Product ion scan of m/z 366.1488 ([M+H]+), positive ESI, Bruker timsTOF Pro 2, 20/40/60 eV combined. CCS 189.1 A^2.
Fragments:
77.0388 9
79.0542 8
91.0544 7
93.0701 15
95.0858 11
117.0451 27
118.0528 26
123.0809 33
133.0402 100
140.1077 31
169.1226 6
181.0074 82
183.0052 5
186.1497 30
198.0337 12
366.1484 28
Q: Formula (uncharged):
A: C17H23N3O4S
Q: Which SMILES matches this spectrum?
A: CCOC1CC(NS(=O)(=O)c2c[nH]c3ncccc23)C12CCOCC2
